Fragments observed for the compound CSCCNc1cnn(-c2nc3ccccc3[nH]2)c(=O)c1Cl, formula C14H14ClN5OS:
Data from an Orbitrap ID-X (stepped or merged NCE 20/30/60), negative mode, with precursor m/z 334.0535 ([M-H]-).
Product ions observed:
strong (above 30% of base peak): 158.035, 334.053 [C14H13ClN5OS-]
medium (5-30%): 142.040, 190.017, 260.034 [C11H7ClN5O-], 283.053 [C13H9N5OS-], 286.050 [C13H9ClN5O-]
weak (below 5%): 46.996 [CH3S-], 120.020 [C5H2N3O-], 157.051, 167.036, 196.038, 209.046 [C11H5N4O-], 232.015, 237.065 [C12H7N5O-], 250.073 [C13H8N5O-], 256.042, 259.038 [C12H8ClN4O-], 298.076 [C14H12N5OS-], 307.042
